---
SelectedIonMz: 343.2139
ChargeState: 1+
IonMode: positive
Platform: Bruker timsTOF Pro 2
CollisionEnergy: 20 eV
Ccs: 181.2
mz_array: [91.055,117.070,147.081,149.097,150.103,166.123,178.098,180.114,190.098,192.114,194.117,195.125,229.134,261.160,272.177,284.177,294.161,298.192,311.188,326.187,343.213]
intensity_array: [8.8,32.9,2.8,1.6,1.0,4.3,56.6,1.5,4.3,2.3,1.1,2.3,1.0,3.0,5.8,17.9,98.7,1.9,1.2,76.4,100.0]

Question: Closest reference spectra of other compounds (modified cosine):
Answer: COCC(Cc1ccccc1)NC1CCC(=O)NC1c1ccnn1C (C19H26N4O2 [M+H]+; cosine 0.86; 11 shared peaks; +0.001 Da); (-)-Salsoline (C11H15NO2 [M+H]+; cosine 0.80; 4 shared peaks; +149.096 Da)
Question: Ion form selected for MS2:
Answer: [M+H]+
Question: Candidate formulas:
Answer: C13H32Cl2N6 (+0.2 ppm), C19H26N4O2 (+3.1 ppm), C12H23FN10O (+7.6 ppm), C13H31ClN4O4 (+9.5 ppm); 32 CHNOPSFCl formulas within 10 ppm
Question: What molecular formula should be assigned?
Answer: C19H26N4O2
Question: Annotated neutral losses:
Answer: H3N (ammonia) to 326.187
Question: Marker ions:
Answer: 91.055 = benzyl/tropylium
Question: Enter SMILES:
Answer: COCC(Cc1ccccc1)NC1CCC(=O)NC1c1cnn(C)c1
